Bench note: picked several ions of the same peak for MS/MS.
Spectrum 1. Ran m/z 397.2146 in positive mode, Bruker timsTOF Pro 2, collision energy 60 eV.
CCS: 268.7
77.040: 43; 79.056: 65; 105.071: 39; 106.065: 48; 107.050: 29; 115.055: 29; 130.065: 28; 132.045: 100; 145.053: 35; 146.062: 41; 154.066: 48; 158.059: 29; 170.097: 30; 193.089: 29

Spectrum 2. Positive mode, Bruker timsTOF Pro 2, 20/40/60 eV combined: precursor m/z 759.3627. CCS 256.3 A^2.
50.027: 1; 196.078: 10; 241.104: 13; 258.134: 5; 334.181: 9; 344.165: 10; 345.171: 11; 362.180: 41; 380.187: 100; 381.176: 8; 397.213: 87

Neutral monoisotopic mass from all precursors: 379.1808 from 397.2146 as [M+NH4]+, 379.1777 from 759.3627 as [2M+H]+.
1. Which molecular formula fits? C23H25NO4
2. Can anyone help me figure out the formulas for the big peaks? from the [M+NH4]+ precursor, 154.066 C11H8N+, 132.045 C8H6NO+, 106.065 C7H8N+, 79.056 C6H7+, 77.040 C6H5+
3. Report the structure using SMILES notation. O=C(Nc1cccc(COCCc2ccccc2)c1)C1CC2(C1)CC2C(=O)O
